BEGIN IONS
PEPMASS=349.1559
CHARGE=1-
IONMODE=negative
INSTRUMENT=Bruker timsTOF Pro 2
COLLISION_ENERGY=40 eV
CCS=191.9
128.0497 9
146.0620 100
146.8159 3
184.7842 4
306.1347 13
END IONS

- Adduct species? [M-H]-
- Identify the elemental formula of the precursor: C21H21N2O3-
- Formula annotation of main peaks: 306.1347 C19H18N2O2-, 146.0620 C9H8NO-, 128.0497 C9H6N-
- The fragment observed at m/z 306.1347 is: C19H18N2O2-
- Identify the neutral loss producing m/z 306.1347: C2H3O
- Deduce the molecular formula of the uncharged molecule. C21H22N2O3
- Top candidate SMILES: O=C(CCN1C(=O)CCc2ccccc21)NC1c2ccccc2CC1O
- What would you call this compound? N-[(1S,2R)-2-hydroxy-2,3-dihydro-1H-inden-1-yl]-3-(2-oxo-1,2,3,4-tetrahydroquinolin-1-yl)propanamide
